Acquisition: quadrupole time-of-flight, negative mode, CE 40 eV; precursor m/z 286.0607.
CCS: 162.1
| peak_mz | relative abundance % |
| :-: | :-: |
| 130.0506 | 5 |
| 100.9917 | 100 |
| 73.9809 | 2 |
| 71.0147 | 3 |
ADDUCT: [M-H]-
FORMULA: C11H14ClN3O4
FRAGMENTS: 130.0506 C5H8NO3-; 100.9917 C3H2ClN2-; 71.0147 C3H3O2-
GROUPS: carboxylic acid, amide, morpholine, pyrazole, aryl chloride
NAME: 4-[3-(4-chloro-1H-pyrazol-1-yl)propanoyl]morpholine-3-carboxylic acid
SMILES: O=C(O)C1COCCN1C(=O)CCn1cc(Cl)cn1
